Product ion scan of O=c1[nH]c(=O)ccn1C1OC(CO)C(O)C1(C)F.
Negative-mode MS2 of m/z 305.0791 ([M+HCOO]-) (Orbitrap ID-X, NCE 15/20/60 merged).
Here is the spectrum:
Dominant (30-100%):
239.067 [C10H11N2O5-]
Intermediate (5-30%):
259.073 [C10H12FN2O5-] 41.998 [CNO-] 44.998 108.045 196.061 [C9H10NO4-]
Minor (0-5%):
59.013 [C2H3O2-] 96.045 126.036 106.029
